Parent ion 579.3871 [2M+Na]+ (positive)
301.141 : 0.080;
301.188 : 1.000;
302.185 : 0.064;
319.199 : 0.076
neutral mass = 278.1994
formula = C16H26N2O2
fragments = 301.188 C16H26N2NaO2+
smiles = CC1C(=O)N(C)CN1C(=O)C1CCC2CCCCC2C1
instrument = Bruker timsTOF Pro 2
collision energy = 40 eV
ccs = 254.1
